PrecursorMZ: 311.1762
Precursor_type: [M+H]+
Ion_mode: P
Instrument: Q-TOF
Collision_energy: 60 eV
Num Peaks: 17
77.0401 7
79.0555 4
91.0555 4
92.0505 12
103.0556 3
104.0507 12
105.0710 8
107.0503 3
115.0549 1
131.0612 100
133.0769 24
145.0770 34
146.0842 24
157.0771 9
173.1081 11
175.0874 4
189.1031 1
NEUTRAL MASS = 310.1681
PRECURSOR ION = C19H23N2O2+
FRAGMENTS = 173.1081 C11H13N2+; 146.0842 C9H10N2+; 145.0770 C9H9N2+; 133.0769 C8H9N2+; 131.0612 C8H7N2+
DIAGNOSTIC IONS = 77.0401 = phenyl
FORMULA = C19H22N2O2
RDBE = 10
GROUPS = alcohol; benzene ring; imidazole
SMILES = Cc1ccc(OCC(O)Cn2c(C)nc3ccccc32)cc1C
